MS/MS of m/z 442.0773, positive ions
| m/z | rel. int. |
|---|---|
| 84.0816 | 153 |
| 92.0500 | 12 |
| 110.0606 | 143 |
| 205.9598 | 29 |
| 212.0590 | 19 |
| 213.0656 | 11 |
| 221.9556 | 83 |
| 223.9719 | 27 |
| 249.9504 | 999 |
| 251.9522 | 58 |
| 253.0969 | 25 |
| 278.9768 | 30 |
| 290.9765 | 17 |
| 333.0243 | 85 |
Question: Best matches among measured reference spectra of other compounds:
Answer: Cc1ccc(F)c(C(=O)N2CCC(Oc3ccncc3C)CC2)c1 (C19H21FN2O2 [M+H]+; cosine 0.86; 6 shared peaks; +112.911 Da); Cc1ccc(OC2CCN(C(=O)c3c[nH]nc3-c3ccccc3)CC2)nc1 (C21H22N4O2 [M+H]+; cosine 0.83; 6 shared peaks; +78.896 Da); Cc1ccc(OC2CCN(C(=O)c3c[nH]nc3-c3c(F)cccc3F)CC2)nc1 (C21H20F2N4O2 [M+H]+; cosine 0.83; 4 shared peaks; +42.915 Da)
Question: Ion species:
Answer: [M+H]+
Question: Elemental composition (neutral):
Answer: C21H20BrN3O3
Question: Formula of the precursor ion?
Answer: C21H21BrN3O3+
Question: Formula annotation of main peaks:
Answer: 249.9504 C10H5BrNO2+; 110.0606 C6H8NO+; 84.0816 C5H10N+
Question: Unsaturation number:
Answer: 13
Question: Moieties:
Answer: amide; benzene ring; pyridine; piperidine; aryl bromide
Question: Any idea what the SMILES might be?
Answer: Cc1ccc(OC2CCN(C(=O)c3c(O)cnc4c(Br)cccc34)CC2)nc1
Question: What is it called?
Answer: 8-bromo-4-{4-[(5-methylpyridin-2-yl)oxy]piperidine-1-carbonyl}quinolin-3-ol
Question: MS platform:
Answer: Bruker timsTOF Pro 2
Question: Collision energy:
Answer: 40 eV
Question: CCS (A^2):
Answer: 192.9
